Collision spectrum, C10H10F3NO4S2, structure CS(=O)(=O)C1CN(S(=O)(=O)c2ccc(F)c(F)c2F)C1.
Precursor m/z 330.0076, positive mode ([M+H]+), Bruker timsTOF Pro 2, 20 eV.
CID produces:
330.0079 0.26 <C10H11F3NO4S2+>
252.0295 0.02 <C9H9F3NO2S+>
252.0117 0.04
250.0144 1.00 <C9H7F3NO2S+>
225.9948 0.04
223.9991 0.67 <C7H5F3NO2S+>
211.9983 0.03 <C6H5F3NO2S+>
197.9897 0.05 <C4H8NO4S2+>
196.9681 0.04
194.9723 0.82 <C6H2F3O2S+>
186.0521 0.07
178.9775 0.03 <C6H2F3OS+>
159.0424 0.08
145.0262 0.05
107.0152 0.04 <C3H7O2S+>
CCS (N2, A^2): 160.7
